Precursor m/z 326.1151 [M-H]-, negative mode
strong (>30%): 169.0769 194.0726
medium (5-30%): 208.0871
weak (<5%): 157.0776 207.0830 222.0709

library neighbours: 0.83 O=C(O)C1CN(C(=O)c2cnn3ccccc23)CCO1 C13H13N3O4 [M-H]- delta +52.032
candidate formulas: C17H17N3O4 (+1.4 ppm), C15H22NO5P (-3.6 ppm), C18H18FN3S (+5.6 ppm); 49 CHNOPSFCl formulas within 10 ppm
formula: C17H17N3O4
fragments: 208.0871 C13H10N3-, 194.0726 C12H8N3-, 169.0769 C11H9N2-
smiles: Cc1nc(-c2ccccc2)ncc1C(=O)N1CCOC(C(=O)O)C1
instrument: Bruker timsTOF Pro 2
collision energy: 60 eV
ccs: 180.8
